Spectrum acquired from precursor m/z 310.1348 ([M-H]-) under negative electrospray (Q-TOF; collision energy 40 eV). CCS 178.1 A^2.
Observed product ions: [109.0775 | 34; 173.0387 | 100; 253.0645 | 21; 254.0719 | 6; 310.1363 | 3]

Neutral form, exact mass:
311.1416
Major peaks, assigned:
254.0719 C9H12N5O2S-; 253.0645 C9H11N5O2S-; 173.0387 C6H9N2O2S-; 109.0775 C6H9N2-
From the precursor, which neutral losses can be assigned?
C4H8 (butene) to 254.0719
Formula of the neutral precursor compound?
C13H21N5O2S
Rings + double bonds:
6
Putative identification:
N-(1-tert-butyl-1H-pyrazol-4-yl)-1-(propan-2-yl)-1H-pyrazole-4-sulfonamide
Output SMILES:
CC(C)(C)n1cc(NS(=O)(=O)c2cnn(C(C)C)c2)cn1
